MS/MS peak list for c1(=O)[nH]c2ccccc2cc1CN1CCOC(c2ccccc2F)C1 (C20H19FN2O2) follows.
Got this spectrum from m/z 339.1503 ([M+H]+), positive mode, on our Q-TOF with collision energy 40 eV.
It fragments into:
158.0604 ... 1.00 / 130.0653 ... 0.28
